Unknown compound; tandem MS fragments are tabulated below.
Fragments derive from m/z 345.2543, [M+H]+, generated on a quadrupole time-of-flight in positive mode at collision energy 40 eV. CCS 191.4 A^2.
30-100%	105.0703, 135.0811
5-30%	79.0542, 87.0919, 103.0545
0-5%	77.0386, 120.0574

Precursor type [M+H]+; M(neutral) = 345.2543 - 1.0073 = 344.2470 Da.
Mass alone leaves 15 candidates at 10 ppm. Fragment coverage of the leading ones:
C21H32N2O2 +1.9 ppm, 100%
C16H33ClN6 +4.4 ppm, 74%
C14H29FN8O +6.4 ppm, 96%
Fragment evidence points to C21H32N2O2; deviation +1.9 ppm, 7 rings plus double bonds.
Assigned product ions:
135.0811 C9H11O+, loss of C12H22N2O
120.0574 C8H8O+, loss of C13H25N2O
105.0703 C8H9+, loss of C13H24N2O2
103.0545 C8H7+, loss of C13H26N2O2
87.0919 C4H11N2+, loss of C17H22O2
79.0542 C6H7+, loss of C15H26N2O2
77.0386 C6H5+, loss of C15H28N2O2; phenyl
Q: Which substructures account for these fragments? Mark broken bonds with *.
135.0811 *C(C)c1ccccc1OC
105.0703 *c1ccccc1C(*)C
103.0545 *c1ccccc1C(*)C
87.0919 *N1CCN(*)CC1
Correct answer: COc1ccccc1C(C)N1CCN(C(=O)CC(C)(C)C2CC2)CC1 with formula C21H32N2O2
The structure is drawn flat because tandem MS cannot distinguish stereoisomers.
